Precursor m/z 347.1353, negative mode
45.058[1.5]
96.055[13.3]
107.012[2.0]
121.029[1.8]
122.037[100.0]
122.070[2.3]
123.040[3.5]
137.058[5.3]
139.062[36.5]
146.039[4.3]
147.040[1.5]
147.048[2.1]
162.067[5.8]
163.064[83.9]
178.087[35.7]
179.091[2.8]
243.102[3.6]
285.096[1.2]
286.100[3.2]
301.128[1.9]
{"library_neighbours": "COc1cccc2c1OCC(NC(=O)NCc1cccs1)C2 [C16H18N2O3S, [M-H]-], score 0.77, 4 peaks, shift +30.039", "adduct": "[M+HCOO]-", "neutral_mass": "302.1379", "candidate_formulas": "C9H19N8O2P (+0.8 ppm), C13H20F2N4S (-1.9 ppm), C15H18N4O3 (-2.6 ppm), C8H23FN6OS2 (+4.0 ppm), C12H21F3O5 (+9.9 ppm); 33 CHNOPSFCl formulas within 10 ppm", "formula": "C15H18N4O3", "rdbe": "9", "smiles": "C1(NC(=O)Nc2cnn(C)c2)COc2c(cccc2OC)C1", "instrument": "Bruker timsTOF Pro 2", "collision_energy": "40 eV", "ccs": "188.1"}
